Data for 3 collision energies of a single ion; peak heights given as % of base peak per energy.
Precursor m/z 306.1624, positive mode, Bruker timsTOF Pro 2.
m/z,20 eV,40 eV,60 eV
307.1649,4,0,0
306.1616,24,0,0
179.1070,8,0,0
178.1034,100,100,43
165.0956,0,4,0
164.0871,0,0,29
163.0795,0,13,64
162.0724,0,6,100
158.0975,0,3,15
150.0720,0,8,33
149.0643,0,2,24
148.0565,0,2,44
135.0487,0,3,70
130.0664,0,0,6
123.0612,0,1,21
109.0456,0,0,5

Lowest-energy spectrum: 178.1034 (C11H13FN+) on top. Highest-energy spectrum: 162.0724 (C10H9FN+) on top.
adduct	[M+H]+
fragments	178.1034 C11H13FN+, 164.0871 C10H11FN+, 163.0795 C10H10FN+, 162.0724 C10H9FN+, 150.0720 C9H9FN+, 149.0643 C9H8FN+, 148.0565 C9H7FN+, 135.0487 C8H6FN+
formula	C16H20FN3O2
name	4-[2-(8-fluoro-5-methyl-1,2,3,4-tetrahydroquinolin-1-yl)acetyl]piperazin-2-one
smiles	Cc1ccc(F)c2c1CCCN2CC(=O)N1CCNC(=O)C1
